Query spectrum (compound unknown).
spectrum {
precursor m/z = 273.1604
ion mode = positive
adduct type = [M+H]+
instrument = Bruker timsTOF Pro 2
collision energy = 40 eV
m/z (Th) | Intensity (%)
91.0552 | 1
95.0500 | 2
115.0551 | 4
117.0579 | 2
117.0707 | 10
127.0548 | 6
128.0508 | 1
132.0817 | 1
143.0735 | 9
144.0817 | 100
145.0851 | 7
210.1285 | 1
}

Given [M+H]+, one obtains M = 273.1604 - 1.0073 = 272.1531 Da.
At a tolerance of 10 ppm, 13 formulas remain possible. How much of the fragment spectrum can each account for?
C9H20N8S -0.1 ppm, 10%
C7H22FN6O2P +2.0 ppm, 90%
C16H20N2O2 +2.4 ppm, 95%
C9H17FN8O +8.0 ppm, 91%
Top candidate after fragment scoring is C16H20N2O2 at +2.4 ppm with RDBE 8.
Top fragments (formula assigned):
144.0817 C10H10N+, loss of C6H11NO2
143.0735 C10H9N+, loss of C6H12NO2
127.0548 C10H7+, loss of C6H14N2O2
115.0551 C9H7+, loss of C7H14N2O2
Each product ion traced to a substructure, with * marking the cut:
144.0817 *CCc1c[nH]c2ccccc12
143.0735 *CCc1c[nH]c2ccccc12
Which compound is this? 1-hydroxy-N-[2-(1H-indol-3-yl)ethyl]cyclopentane-1-carboxamide, C16H20N2O2, SMILES O=C(NCCc1c[nH]c2ccccc12)C1(O)CCCC1.
